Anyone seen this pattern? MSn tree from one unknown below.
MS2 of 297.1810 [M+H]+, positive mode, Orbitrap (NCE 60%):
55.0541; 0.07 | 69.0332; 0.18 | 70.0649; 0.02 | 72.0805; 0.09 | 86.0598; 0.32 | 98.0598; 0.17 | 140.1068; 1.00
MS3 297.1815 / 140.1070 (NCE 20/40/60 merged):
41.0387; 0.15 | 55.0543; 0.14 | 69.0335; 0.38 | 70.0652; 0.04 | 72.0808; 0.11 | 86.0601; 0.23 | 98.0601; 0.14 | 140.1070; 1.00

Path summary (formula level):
C15H25N2O4+, minus C7H11NO3 gives C8H14NO+
- Deduce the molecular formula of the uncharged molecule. C15H24N2O4
- SMILES: CC(C)C(C(=O)N1CC2COCC(C1)O2)N1CCCC1=O
